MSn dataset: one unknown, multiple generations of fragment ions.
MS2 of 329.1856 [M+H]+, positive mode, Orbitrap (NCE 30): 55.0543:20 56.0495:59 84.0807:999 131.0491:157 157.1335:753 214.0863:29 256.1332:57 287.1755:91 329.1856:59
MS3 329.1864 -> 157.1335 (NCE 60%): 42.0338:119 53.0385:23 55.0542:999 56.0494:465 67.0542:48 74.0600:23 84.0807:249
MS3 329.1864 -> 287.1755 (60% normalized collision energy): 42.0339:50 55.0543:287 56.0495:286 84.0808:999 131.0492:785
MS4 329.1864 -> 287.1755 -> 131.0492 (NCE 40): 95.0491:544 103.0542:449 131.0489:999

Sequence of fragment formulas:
C19H25N2O3+ -(C11H8O2)-> C8H17N2O+
C19H25N2O3+ -(C2H2O)-> C17H23N2O2+ -(C8H16N2O)-> C9H7O+
- Based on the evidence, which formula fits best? C19H24N2O3
- What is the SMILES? c1cccc2cc(CCC(=O)N3CCC(N(C)C(C)=O)CC3)oc12
